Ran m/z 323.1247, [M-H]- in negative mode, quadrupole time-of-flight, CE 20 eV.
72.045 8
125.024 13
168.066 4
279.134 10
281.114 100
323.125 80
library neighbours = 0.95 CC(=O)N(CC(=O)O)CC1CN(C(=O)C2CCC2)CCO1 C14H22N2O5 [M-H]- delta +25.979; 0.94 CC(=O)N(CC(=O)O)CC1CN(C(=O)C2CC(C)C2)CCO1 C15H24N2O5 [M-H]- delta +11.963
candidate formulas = C15H20N2O6 (-0.5 ppm), C16H18F6 (+2.2 ppm), C21H21FS (-8.7 ppm); 50 CHNOPSFCl formulas within 10 ppm
formula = C15H20N2O6
fragments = 281.114 C13H17N2O5-, 279.134 C14H19N2O4-, 125.024 C6H5O3-
neutral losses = C2H2O (ketene) to 281.114, CO2 (carbon dioxide) to 279.134
rdbe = 7
smiles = CC(=O)N(CC(=O)O)CC1CN(C(=O)c2ccoc2C)CCO1
name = 2-(N-{[4-(2-methylfuran-3-carbonyl)morpholin-2-yl]methyl}acetamido)acetic acid
